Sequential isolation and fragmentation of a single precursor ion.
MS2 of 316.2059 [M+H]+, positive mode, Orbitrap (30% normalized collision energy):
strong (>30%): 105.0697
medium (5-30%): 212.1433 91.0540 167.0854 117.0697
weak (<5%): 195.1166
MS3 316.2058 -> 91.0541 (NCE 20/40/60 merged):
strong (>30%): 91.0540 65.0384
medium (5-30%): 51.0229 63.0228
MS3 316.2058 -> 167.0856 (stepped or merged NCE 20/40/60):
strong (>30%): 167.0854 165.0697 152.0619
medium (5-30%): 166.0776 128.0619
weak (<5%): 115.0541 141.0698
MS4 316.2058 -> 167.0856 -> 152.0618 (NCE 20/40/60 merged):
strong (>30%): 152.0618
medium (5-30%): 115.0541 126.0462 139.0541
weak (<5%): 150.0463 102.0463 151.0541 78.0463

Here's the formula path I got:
C23H26N+ -(C16H19N)-> C7H7+
C23H26N+ -(C10H15N)-> C13H11+ -(CH3)-> C12H8+
Predicted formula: C23H25N. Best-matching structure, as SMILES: N(CCC(c1ccccc1)c1ccccc1)C(C)c1ccccc1. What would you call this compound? fendiline.
